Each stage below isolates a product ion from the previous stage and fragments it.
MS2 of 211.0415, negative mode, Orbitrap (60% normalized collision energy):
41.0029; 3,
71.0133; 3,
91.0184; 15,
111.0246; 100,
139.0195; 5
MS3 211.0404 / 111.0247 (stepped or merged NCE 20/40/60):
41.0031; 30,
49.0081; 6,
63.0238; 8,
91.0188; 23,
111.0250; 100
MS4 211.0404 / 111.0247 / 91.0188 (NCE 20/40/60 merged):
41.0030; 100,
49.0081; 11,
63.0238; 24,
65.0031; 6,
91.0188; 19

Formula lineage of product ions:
C10H8FO4-, minus C4H4O3 gives C6H4FO-, minus FH gives C6H3O-
Question: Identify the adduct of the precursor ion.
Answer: [M-H]-
Question: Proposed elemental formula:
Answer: C10H9FO4
Question: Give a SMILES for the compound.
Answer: O=C(O)C1CC(O)c2cc(F)ccc2O1
